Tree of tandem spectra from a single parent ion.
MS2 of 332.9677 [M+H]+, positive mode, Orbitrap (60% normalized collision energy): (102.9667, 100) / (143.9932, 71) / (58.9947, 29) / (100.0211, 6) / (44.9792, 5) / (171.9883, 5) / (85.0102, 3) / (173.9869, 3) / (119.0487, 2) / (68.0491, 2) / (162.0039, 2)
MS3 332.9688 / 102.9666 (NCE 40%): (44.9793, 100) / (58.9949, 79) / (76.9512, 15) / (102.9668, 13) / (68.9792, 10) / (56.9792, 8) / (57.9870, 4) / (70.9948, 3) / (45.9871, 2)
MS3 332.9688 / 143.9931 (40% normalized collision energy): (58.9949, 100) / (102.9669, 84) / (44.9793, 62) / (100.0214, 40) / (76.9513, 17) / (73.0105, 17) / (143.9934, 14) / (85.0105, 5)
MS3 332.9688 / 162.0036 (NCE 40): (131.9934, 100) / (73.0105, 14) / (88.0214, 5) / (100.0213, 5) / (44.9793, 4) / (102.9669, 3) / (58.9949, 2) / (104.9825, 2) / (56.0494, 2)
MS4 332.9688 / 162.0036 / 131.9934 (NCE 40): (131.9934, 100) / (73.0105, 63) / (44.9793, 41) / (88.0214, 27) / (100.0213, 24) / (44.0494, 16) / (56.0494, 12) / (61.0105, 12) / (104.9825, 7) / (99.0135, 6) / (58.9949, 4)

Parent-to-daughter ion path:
C12H11Cl2N2OS2+, minus C7H5Cl2NO gives C5H6NS2+
Formula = C12H10Cl2N2OS2
Smiles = c1(Cl)cccc(Cl)c1NC(=O)CSc1nc(C)cs1
